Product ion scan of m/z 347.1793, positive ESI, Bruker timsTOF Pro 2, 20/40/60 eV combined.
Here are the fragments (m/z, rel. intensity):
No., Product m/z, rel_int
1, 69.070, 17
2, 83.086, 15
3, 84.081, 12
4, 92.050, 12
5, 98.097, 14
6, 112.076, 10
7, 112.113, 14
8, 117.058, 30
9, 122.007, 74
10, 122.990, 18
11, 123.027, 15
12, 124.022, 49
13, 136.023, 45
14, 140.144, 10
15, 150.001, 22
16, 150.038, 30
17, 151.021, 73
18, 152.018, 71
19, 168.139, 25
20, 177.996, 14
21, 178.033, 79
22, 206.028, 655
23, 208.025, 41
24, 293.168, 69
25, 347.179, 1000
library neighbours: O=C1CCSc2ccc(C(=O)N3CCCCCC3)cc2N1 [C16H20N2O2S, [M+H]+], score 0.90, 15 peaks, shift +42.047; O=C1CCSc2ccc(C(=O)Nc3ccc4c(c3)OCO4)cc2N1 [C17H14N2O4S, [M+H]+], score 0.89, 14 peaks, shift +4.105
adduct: [M+H]+
candidate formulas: C19H26N2O2S (+1.5 ppm), C16H24F2N2O4 (+4.7 ppm), C21H24F2O2 (-7.0 ppm); 57 CHNOPSFCl formulas within 10 ppm
formula: C19H26N2O2S
precursor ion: C19H27N2O2S+
smiles: CCCC1CCCN(C(=O)c2ccc3c(c2)NC(=O)CCS3)CC1
name: 7-(4-propylazepane-1-carbonyl)-2,3,4,5-tetrahydro-1,5-benzothiazepin-4-one
